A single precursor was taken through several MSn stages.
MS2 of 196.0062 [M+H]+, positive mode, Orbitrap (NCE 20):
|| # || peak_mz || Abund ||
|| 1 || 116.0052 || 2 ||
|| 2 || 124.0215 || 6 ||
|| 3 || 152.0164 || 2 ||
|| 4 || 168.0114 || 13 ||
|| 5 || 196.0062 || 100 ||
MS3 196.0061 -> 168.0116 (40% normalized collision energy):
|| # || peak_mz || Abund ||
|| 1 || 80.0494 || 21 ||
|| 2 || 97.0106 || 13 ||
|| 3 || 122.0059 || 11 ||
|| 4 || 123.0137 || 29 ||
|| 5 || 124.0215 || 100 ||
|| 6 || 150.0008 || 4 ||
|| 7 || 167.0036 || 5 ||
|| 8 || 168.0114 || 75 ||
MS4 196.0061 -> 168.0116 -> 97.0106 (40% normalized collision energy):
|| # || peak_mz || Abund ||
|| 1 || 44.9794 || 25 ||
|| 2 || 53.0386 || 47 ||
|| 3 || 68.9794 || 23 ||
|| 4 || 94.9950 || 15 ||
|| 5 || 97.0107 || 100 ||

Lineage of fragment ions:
C8H6NO3S+ -(CO)-> C7H6NO2S+
{"formula": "C8H5NO3S", "smiles": "s1c(C(=O)O)cnc1-c1ccoc1"}
